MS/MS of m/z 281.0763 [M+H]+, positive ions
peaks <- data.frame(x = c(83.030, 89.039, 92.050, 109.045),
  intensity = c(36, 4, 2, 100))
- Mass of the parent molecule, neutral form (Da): 280.0682
- Neutral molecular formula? C13H13FN2O2S
- Substructure-indicative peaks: 109.045 = fluorobenzyl
- Substructures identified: sulfonamide, benzene ring, pyridine, aryl fluoride
- Putative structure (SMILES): Cc1ccnc(NS(=O)(=O)Cc2ccc(F)cc2)c1
- Instrument: Bruker timsTOF Pro 2
- Collision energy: 60 eV
- Collision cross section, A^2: 155.1
